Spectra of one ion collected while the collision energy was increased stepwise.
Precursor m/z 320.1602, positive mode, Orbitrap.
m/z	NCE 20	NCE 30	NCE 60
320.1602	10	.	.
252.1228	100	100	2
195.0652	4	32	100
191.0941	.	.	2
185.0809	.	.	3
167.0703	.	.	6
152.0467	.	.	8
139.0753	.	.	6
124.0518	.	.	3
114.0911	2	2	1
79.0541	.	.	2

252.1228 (C13H18NO4+) is most intense at low collision energy but is overtaken by 195.0652 (C10H11O4+) at high collision energy.
ADDUCT	[M+H]+
FRAGMENTS	252.1228 C13H18NO4+; 195.0652 C10H11O4+
FORMULA	C16H21N3O4
SMILES	COc1cc(C(=O)NCCCn2ccnc2)cc(OC)c1OC
